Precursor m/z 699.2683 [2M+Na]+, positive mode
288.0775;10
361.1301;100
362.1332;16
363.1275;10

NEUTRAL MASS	338.1397
FORMULA	C17H23ClN2O3
RDBE	7
INSTRUMENT	Bruker timsTOF Pro 2
COLLISION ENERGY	60 eV
CCS	255.9
